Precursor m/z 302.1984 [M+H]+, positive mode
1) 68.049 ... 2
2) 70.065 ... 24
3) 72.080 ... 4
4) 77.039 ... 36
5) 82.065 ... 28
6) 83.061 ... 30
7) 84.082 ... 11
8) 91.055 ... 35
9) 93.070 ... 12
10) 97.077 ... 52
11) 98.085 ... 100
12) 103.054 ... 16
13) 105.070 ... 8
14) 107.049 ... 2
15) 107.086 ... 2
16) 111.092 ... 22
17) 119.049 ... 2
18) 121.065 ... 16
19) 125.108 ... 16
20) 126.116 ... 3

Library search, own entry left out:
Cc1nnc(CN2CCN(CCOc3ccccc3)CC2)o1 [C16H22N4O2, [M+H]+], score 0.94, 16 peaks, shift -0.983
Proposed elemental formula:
C16H23N5O
Double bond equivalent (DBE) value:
8
Give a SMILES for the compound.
Cn1cnnc1CN1CCN(CCOc2ccccc2)CC1
Library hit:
1-[(4-methyl-4H-1,2,4-triazol-3-yl)methyl]-4-(2-phenoxyethyl)piperazine
MS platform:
Bruker timsTOF Pro 2
Collision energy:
60 eV
CCS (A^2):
171.7
